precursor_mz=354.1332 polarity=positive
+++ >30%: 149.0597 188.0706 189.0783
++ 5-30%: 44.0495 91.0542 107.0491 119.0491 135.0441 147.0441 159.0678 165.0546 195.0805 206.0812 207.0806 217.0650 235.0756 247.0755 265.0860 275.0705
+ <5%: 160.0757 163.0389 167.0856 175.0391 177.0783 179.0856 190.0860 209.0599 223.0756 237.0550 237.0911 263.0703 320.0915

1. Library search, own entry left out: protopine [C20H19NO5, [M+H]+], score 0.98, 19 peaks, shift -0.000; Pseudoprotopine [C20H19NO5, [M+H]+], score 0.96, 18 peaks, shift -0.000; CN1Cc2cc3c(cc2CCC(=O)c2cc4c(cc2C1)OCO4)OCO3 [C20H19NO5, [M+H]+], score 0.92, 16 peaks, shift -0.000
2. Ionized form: [M]+
3. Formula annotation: C20H20NO5+
4. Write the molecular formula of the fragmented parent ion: C20H20NO5+
5. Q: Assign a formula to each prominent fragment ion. 275.0705 C18H11O3+; 206.0812 C11H12NO3+; 189.0783 C11H11NO2+; 188.0706 C11H10NO2+; 149.0597 C9H9O2+
6. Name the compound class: Alkaloids and derivatives > Protoberberine alkaloids and derivatives
7. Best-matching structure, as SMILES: C[N+]12CCc3cc4c(cc3C1(O)Cc1ccc3c(c1C2)OCO3)OCO4
8. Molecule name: Hydroprotopine
9. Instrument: Orbitrap ID-X
10. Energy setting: NCE 60%
